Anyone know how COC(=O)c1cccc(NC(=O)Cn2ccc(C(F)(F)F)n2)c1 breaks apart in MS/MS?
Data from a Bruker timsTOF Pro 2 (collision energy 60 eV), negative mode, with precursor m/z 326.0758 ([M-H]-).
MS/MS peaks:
STRONG, over 30% | 135.017 129.027 82.010
MEDIUM, 5 to 30% | 109.021 91.042 89.014 88.007 87.005 68.996
WEAK, up to 5% | 99.005 79.030
CCS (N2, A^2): 174.8
